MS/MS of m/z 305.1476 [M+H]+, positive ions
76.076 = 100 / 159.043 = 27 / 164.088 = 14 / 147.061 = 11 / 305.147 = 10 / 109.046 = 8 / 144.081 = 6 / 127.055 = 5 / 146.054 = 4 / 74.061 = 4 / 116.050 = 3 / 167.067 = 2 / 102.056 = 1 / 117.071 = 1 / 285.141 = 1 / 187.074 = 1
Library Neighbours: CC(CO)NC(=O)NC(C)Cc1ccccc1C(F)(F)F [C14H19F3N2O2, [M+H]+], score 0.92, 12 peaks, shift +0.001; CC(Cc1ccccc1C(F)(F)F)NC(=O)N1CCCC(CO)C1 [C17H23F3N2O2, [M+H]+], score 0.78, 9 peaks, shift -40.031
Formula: C14H19F3N2O2
Rdbe: 5
Smiles: OCCN(C)C(=O)NC(C)Cc1ccccc1C(F)(F)F
Instrument: Bruker timsTOF Pro 2
Collision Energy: stepped 20/40/60 eV
Ccs: 161.7
